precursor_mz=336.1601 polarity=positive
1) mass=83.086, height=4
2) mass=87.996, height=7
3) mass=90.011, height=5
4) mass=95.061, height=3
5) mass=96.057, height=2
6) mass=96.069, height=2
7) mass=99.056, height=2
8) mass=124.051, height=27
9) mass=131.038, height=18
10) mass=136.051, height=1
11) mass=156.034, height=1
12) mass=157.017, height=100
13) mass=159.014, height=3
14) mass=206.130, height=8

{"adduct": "[M+H]+", "formula": "C16H22ClN5O", "precursor_ion": "C16H23ClN5O+", "smiles": "Cc1c(Cl)c(C(=O)Nc2cc(C3CCCCC3)nn2C)nn1C", "instrument": "Bruker timsTOF Pro 2", "collision_energy": "60 eV"}
